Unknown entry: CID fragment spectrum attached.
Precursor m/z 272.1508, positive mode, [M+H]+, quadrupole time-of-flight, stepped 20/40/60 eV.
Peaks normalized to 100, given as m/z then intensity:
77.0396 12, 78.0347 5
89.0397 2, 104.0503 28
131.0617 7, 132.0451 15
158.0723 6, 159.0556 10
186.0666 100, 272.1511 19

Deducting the [M+H]+ adduct from the precursor gives 272.1508 - 1.0073 = 271.1435 Da.
Formula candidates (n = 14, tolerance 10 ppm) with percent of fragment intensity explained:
C14H17N5O +0.8 ppm, 100%
C11H18FN5O2 -3.4 ppm, 25%
C9H17F4N5 +5.6 ppm, 67%
C8H22ClN5O3 +8.9 ppm, 54%
C7H22N5O4P +9.5 ppm, 63%
Highest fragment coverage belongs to C14H17N5O, which deviates by +0.8 ppm and has RDBE 9.
Proposed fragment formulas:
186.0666 C10H8N3O+, loss of C4H10N2
158.0723 C9H8N3+, loss of C5H10N2O
132.0451 C8H6NO+, loss of C6H12N4
104.0503 C7H6N+, loss of C7H12N4O
78.0347 C5H4N+, loss of C9H14N4O
77.0396 C6H5+, loss of C8H13N5O; phenyl
Cleaved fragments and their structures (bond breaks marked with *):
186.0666 *C(=O)c1ccc(-n2cncn2)cc1C
158.0723 *c1ccc(-n2cncn2)cc1C
What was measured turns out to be Cc1cc(-n2cncn2)ccc1C(=O)N1CCNCC1, i.e. C14H17N5O.
